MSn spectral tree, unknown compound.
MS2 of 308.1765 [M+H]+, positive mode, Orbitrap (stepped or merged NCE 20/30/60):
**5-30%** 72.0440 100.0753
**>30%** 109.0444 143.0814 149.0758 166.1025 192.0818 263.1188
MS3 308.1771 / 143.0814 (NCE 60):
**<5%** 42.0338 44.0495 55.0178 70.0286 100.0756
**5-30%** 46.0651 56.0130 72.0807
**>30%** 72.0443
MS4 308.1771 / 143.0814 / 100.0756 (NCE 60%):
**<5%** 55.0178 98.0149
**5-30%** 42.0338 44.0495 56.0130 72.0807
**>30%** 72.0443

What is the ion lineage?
C16H23FN3O2+, minus C10H12FN gives C6H11N2O2+, minus CHNO gives C5H10NO+
Empirical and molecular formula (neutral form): C16H22FN3O2. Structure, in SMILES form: CN(C)C(=O)CCNC(=O)N1CCCC1c1cccc(F)c1.
